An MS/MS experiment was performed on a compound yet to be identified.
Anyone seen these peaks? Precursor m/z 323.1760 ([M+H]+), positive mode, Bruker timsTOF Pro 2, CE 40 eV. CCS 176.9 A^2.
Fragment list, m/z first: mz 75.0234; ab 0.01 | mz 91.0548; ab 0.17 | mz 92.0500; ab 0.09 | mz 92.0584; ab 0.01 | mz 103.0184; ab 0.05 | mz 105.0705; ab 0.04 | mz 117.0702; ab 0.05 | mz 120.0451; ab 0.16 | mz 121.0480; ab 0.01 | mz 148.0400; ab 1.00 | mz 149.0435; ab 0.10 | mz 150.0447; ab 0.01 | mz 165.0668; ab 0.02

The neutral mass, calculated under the [M+H]+ assumption, is 323.1760 - 1.0073 = 322.1687 Da.
Searched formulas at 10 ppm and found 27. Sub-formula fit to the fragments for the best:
C17H23FN2O3 -1.7 ppm, 93%
C20H22N2O2 +1.8 ppm, 93%
C10H23FN8OS -3.8 ppm, 23%
C13H19FN8O +6.6 ppm, 33%
C17H26N2O2S -8.6 ppm, 93%
Coverage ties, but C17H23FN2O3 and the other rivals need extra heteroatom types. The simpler C20H22N2O2 is right (+1.8 ppm; RDBE 11).
Main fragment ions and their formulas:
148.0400 C8H6NO2+, loss of C12H17N
120.0451 C7H6NO+, loss of C13H17NO
117.0702 C9H9+, loss of C11H14N2O2
92.0500 C6H6N+, loss of C14H17NO2
91.0548 C7H7+, loss of C13H16N2O2
Fragment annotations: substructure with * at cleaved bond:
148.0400 *C(=O)c1cccc(C(N)=O)c1
120.0451 *c1cccc(C(N)=O)c1
Verdict: 3-(3-methyl-3-phenylpiperidine-1-carbonyl)benzamide, formula C20H22N2O2, SMILES CC1(c2ccccc2)CCCN(C(=O)c2cccc(C(N)=O)c2)C1.
